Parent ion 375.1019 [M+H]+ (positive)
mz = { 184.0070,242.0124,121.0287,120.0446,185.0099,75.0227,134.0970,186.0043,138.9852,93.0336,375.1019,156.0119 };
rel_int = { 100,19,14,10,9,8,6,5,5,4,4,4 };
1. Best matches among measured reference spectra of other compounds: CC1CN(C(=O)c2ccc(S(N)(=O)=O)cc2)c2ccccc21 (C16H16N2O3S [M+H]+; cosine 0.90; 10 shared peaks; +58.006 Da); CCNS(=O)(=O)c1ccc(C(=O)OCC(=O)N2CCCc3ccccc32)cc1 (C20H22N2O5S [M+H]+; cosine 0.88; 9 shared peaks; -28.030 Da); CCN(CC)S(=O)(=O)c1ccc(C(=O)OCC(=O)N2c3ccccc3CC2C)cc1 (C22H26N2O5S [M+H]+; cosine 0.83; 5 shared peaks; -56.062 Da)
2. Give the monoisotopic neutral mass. 374.0936
3. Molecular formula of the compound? C18H18N2O5S
4. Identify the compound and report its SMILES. NS(=O)(=O)c1ccc(C(=O)OCC(=O)N2CCCc3ccccc32)cc1
5. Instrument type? Bruker timsTOF Pro 2
6. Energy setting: stepped 20/40/60 eV
7. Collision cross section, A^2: 193.8
